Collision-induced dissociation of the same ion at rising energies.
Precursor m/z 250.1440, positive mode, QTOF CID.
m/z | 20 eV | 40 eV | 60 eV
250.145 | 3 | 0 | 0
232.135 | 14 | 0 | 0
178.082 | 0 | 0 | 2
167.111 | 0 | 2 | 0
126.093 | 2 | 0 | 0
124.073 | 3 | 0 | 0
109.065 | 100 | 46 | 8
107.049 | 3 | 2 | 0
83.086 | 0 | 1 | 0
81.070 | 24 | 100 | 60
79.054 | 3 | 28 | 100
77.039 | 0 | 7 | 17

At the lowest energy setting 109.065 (C7H9O+) is the base peak; at the highest, 79.054 (C6H7+) is.
Q: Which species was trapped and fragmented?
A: [M+H]+
Q: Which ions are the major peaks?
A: 232.135 C14H18NO2+, 109.065 C7H9O+, 81.070 C6H9+, 79.054 C6H7+, 77.039 C6H5+
Q: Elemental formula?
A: C14H19NO3
Q: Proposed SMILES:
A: O=C(O)C1CC1C1CC1NC(=O)C12CCCC1C2
